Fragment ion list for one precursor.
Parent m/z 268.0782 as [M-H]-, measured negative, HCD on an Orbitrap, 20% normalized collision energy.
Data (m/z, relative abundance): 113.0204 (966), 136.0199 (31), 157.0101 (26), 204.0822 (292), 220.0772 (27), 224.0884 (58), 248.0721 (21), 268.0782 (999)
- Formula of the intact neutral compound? C13H13F2NO3
- 2D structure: O=C(NC1(C(=O)O)CCCC1)c1cc(F)ccc1F
